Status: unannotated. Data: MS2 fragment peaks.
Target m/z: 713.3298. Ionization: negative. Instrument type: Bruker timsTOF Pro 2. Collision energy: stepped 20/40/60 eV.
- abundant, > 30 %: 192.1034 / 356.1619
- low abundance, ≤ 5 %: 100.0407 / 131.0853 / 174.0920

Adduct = [2M-H]-
Formula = C19H23N3O4
Smiles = Cc1cc(=O)n(C)cc1NC(=O)NC(CCC(=O)O)Cc1ccccc1
Name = 4-{[(1,4-dimethyl-6-oxo-1,6-dihydropyridin-3-yl)carbamoyl]amino}-5-phenylpentanoic acid
